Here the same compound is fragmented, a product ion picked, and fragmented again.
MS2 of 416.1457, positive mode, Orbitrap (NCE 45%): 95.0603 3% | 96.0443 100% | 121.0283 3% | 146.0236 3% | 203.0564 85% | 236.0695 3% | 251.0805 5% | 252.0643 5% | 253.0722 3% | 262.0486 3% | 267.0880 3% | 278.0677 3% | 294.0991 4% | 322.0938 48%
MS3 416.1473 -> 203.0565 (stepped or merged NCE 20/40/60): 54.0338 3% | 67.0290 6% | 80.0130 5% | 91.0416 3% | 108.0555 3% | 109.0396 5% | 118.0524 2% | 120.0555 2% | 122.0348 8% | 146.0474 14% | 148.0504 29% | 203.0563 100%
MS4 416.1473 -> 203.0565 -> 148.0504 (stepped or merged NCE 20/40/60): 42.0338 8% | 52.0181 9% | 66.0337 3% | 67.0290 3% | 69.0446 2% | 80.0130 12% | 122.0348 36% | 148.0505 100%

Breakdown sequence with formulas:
C21H18N7O3+ -(C12H11N3O)-> C9H7N4O2+ -(C2HNO)-> C7H6N3O+
Q: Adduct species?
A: [M+H]+
Q: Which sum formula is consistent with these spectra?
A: C21H17N7O3
Q: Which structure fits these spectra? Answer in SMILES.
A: c1cc(NC(=O)c2cnn(-c3ccc(=O)[nH]n3)c2C)cc(C(=O)Nc2ccncc2)c1
